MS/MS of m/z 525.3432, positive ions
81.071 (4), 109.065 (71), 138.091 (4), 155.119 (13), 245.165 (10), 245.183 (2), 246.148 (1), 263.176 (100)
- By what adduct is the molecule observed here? [2M+H]+
- Deduce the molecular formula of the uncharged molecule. C15H22N2O2
- Which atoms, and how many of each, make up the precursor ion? C30H45N4O4+
- SMILES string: O=C1CCC(NC(=O)C2C3CCCC32)C2(CCC2)N1
- MS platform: Bruker timsTOF Pro 2
- Energy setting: 40 eV
- Collision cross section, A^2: 231.7
